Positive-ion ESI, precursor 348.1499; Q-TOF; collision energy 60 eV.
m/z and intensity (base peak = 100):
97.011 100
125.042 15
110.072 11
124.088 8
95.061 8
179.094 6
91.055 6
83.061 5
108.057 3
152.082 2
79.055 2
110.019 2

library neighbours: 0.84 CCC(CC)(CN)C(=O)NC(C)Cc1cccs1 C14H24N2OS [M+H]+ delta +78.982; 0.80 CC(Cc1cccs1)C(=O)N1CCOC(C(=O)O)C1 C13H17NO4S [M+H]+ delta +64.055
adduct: [M+H]+
neutral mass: 347.1416
candidate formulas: C11H24F3N5S2 (+0.3 ppm), C16H21N5O2S (+3.0 ppm), C13H20ClF2N7 (-3.0 ppm), C15H26Cl2F3N (+9.2 ppm), C10H26ClN5O4S (+9.3 ppm); 64 CHNOPSFCl formulas within 10 ppm
formula: C16H21N5O2S
fragments: 125.042 C7H9S+, 124.088 C6H10N3+, 110.072 C5H8N3+, 97.011 C5H5S+, 95.061 C5H7N2+
smiles: CCC(NC(=O)N1CCN(c2cnn(C)c2)C(=O)C1)c1cccs1
